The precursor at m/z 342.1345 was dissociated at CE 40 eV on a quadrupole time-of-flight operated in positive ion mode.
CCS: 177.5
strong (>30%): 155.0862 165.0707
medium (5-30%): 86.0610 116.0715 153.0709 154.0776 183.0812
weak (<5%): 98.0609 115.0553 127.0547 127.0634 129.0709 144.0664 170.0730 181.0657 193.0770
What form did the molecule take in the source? [M+H]+
Which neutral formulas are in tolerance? C12H17ClFN9 (-2.1 ppm), C19H19NO5 (+2.6 ppm), C17H21F2NO2S (+3.3 ppm), C14H19F4NO4 (+6.5 ppm), C12H19F4N5S (-7.3 ppm); 58 CHNOPSFCl formulas within 10 ppm
MolecularFormula: C19H19NO5
Tentative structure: O=C(O)C1COCCN1C(=O)COc1ccccc1-c1ccccc1
Assigned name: 4-(2-{[1,1'-biphenyl]-2-yloxy}acetyl)morpholine-3-carboxylic acid
